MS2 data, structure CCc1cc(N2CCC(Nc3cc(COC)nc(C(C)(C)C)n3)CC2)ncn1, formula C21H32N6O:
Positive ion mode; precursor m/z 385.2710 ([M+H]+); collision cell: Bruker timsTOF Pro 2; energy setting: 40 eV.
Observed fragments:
  136.087|100% = C7H10N3+
  162.103|15% = C9H12N3+
  181.120|4%
  188.118|9% = C11H14N3+
  190.135|77% = C11H16N3+
  196.145|32% = C10H18N3O+
  208.145|29% = C11H18N3O+
  385.272|83% = C21H33N6O+
